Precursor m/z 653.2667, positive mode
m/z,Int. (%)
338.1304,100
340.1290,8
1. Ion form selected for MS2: [2M+Na]+
2. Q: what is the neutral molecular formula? C17H21N3OS
3. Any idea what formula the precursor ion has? C34H42N6NaO2S2+
4. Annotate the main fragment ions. 338.1304 C17H21N3NaOS+
5. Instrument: Bruker timsTOF Pro 2
6. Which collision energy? 20 eV
7. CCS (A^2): 251.7
